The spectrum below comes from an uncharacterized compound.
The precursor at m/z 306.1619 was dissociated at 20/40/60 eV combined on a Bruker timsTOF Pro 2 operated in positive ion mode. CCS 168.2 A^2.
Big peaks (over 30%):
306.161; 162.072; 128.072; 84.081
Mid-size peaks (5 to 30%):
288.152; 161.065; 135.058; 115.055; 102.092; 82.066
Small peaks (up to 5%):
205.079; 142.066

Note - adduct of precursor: [M+H]+
Exact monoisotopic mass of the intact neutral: 305.1540
Calculated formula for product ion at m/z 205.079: C11H10FN2O+
Proposed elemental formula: C16H20FN3O2
What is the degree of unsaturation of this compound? 8
Structure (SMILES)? CC1(O)CCN(C(=O)NCCc2c[nH]c3cc(F)ccc23)C1
